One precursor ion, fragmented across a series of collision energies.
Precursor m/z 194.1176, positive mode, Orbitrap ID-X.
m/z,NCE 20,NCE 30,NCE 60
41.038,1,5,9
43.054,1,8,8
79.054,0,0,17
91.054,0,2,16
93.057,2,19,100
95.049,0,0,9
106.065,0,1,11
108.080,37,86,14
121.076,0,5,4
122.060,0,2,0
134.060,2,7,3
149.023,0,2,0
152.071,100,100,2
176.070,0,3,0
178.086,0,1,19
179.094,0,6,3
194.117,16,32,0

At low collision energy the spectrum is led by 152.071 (C8H10NO2+); at high energy, 93.057 (C6H7N+) takes over.
Which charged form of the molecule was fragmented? [M+H]+
Molecular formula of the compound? C11H15NO2
Candidate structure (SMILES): c1ccc(NC(C)C)c(C)c1C(=O)O
Which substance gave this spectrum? 2-methyl-3-[(propan-2-yl)amino]benzoic acid
